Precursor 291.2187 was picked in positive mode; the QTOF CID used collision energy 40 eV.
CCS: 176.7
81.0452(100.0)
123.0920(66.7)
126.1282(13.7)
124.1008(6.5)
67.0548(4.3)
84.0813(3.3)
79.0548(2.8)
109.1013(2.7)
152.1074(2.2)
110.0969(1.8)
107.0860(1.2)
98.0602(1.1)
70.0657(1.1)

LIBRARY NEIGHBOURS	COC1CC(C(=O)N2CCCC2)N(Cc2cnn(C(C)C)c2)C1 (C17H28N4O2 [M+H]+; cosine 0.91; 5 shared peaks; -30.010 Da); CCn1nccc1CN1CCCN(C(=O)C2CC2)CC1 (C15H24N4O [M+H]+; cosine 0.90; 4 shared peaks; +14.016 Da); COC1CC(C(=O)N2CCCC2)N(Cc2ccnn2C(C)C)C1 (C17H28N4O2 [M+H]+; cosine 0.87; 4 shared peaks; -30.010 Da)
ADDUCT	[M+H]+
CANDIDATE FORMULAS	C16H26N4O (+2.6 ppm), C15H31ClN2O (-3.7 ppm), C9H23FN10 (+7.9 ppm); 8 CHNOPSFCl formulas within 10 ppm
FORMULA	C16H26N4O
NAME	3-(cyclopropylmethyl)-N-{[1-(propan-2-yl)-1H-pyrazol-3-yl]methyl}pyrrolidine-1-carboxamide
SMILES	n1c(CNC(=O)N2CCC(CC3CC3)C2)ccn1C(C)C
